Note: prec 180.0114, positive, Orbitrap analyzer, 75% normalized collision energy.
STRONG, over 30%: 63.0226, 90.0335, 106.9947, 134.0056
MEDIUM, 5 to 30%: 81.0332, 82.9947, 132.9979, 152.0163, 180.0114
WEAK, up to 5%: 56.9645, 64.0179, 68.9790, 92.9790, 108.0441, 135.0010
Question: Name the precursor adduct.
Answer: [M+H]+
Question: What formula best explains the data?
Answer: C8H5NO2S
Question: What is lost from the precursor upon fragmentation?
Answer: CO (carbon monoxide) to 152.0163, CH2O2 (formic acid (or H2O + CO)) to 134.0056
Question: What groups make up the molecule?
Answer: carboxylic acid, pyridine, thiophene
Question: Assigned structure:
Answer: O=C(O)c1csc2cccnc12
